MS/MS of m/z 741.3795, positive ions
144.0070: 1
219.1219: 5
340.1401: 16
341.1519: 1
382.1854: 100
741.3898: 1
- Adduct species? [2M+Na]+
- Molecule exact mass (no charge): 359.1957
- Proposed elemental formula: C18H25N5O3
- SMILES: Cc1n[nH]c(C2CCOC2CN(C)C(=O)c2cccnc2OC(C)C)n1
- Which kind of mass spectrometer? Bruker timsTOF Pro 2
- Collision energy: 20/40/60 eV combined
- Collision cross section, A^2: 254.6
